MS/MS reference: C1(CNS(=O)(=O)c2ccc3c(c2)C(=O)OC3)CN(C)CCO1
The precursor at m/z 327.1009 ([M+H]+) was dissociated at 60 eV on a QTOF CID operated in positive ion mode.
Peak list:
70.0657 / 7 = C4H8N+; 72.0818 / 2 = C4H10N+; 80.0503 / 4 = C5H6N+; 81.0578 / 4 = C5H7N+; 82.0658 / 12 = C5H8N+; 86.0973 / 3 = C5H12N+; 88.0766 / 9 = C4H10NO+; 89.0392 / 100 = C7H5+; 96.0815 / 9 = C6H10N+; 98.0604 / 3 = C5H8NO+; 100.0764 / 3 = C5H10NO+; 102.0917 / 4 = C5H12NO+; 112.0770 / 3 = C6H10NO+; 114.0920 / 7 = C6H12NO+; 133.0290 / 79 = C8H5O2+; 161.0352 / 10
Collision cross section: 167.7
